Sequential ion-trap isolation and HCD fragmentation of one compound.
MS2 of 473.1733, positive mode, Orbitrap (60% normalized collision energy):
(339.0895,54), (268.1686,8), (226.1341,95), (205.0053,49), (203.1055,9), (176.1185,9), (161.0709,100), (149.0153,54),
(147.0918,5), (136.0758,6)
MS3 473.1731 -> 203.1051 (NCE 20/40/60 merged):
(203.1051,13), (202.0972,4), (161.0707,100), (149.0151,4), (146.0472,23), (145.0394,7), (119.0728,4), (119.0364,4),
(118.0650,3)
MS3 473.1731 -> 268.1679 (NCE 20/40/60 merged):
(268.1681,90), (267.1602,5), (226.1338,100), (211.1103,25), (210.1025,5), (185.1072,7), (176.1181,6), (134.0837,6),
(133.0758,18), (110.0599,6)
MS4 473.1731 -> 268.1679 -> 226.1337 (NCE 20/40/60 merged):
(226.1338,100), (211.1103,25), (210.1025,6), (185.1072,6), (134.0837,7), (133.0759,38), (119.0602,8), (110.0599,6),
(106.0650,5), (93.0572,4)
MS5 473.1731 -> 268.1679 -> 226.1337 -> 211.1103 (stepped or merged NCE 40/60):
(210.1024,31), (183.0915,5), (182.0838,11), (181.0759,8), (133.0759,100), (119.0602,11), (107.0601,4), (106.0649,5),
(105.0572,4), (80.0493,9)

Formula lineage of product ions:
C27H26ClN4O2+ -(C11H6ClO2)-> C16H20N4+ -(C2H4N)-> C14H16N3+ -(CH3)-> C13H13N3+
- Adduct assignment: [M+H]+
- Formula: C27H25ClN4O2
- Identify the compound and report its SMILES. c1cccc(CN(C(=O)c2ccc(-c3ccc(Cl)cc3)o2)c2ccc(N3CCNCC3)cc2)n1
- Identity: MK2-IN-1
